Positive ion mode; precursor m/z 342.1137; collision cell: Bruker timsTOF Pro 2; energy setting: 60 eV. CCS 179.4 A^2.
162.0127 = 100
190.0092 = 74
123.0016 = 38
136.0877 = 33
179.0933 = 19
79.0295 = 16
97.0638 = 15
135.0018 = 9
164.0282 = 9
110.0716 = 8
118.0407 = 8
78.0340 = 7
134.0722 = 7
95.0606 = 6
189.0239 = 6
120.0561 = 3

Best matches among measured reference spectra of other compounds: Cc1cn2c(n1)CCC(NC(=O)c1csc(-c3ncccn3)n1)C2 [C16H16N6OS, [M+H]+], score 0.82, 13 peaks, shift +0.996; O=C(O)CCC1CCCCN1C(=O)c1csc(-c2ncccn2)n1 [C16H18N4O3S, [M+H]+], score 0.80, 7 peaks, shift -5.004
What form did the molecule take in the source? [M+H]+
From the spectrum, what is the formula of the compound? C15H15N7OS
Fragment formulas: 179.0933 C8H11N4O+, 162.0127 C7H4N3S+, 136.0877 C7H10N3+, 123.0016 C5H3N2S+, 79.0295 C4H3N2+
Groups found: amide, thiazole, pyrimidine
Structure, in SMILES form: Cc1nnc2n1CC(NC(=O)c1csc(-c3ncccn3)n1)CC2
